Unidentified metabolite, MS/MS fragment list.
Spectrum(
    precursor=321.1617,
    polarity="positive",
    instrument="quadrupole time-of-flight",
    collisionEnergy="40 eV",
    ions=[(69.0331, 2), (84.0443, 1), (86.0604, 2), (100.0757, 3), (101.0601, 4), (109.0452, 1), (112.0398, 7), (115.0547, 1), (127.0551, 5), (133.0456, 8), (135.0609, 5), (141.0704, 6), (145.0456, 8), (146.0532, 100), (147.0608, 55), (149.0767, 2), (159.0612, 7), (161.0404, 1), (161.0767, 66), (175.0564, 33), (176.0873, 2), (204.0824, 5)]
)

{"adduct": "[M+H]+", "neutral_mass": "320.1536", "formula": "C17H21FN2O3", "smiles": "COC(=O)CCCNC(=O)N1CC=C(c2ccc(F)cc2)CC1", "name": "methyl 4-{[4-(4-fluorophenyl)-1,2,3,6-tetrahydropyridine-1-carbonyl]amino}butanoate"}
